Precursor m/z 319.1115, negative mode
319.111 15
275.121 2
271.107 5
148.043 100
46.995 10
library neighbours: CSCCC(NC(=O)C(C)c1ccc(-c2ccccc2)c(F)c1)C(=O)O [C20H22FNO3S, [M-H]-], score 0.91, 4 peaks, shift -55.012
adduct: [M-H]-
formula: C16H20N2O3S
class: Organic acids and derivatives > Carboxylic acids and derivatives
smiles: CSCCC(NC(=O)Cc1c(C)[nH]c2ccccc12)C(=O)O
instrument: Orbitrap ID-X
collision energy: NCE 20%
